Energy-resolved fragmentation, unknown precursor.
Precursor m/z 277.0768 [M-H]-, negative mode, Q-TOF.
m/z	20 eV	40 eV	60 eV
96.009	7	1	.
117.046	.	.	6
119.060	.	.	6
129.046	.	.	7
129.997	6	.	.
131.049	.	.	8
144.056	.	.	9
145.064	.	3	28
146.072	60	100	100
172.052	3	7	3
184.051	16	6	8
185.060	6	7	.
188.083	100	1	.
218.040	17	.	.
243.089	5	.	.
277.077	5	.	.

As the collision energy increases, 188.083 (C10H10N3O-) gives way to 146.072 (C8H8N3-) as the dominant ion.
fragments: 218.040 C10H8N3OS-; 188.083 C10H10N3O-; 146.072 C8H8N3-
formula: C12H14N4O2S
smiles: Cc1ccc(NC(=O)CSCC(N)=O)c2[nH]ncc12
name: 2-({[(4-methyl-1H-indazol-7-yl)carbamoyl]methyl}sulfanyl)acetamide
